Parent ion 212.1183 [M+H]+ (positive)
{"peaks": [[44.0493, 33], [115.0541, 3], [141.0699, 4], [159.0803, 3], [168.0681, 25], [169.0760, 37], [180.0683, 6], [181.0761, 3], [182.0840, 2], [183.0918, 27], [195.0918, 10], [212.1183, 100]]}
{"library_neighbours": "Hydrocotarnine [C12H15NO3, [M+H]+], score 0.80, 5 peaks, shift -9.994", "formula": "C13H13N3", "fragments": "195.0918 C13H11N2+; 183.0918 C12H11N2+; 180.0683 C12H8N2+; 169.0760 C11H9N2+; 168.0681 C11H8N2+; 44.0493 C2H6N+", "class": "Organoheterocyclic compounds > Benzazepines", "smiles": "c1cnc2cc3c(cc2n1)C1CNCC3C1", "name": "Varenicline", "instrument": "Orbitrap ID-X", "collision_energy": "stepped or merged NCE 20/45/60"}
